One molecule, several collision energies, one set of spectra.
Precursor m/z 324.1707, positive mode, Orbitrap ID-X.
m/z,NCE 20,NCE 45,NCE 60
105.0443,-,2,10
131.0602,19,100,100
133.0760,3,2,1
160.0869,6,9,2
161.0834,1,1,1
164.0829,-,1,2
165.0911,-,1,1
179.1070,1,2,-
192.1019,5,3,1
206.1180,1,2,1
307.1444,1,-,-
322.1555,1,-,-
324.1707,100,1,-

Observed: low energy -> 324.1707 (C19H22N3O2+) base peak; high energy -> 131.0602 (C8H7N2+) base peak.
{"adduct": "[M+H]+", "fragments": "131.0602 C8H7N2+", "formula": "C19H21N3O2", "smiles": "COc1cc2c(cc1OC)CN(Cc1cn3ccccc3n1)CC2"}
